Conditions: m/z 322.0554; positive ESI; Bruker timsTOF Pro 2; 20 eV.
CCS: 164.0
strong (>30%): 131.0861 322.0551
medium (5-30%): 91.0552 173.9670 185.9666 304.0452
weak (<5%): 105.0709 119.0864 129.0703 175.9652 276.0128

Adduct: [M+H]+
Formula: C14H16BrN3O
Neutral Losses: H2O (water) to 304.0452
Smiles: OCCC(CNc1ncc(Br)cn1)c1ccccc1
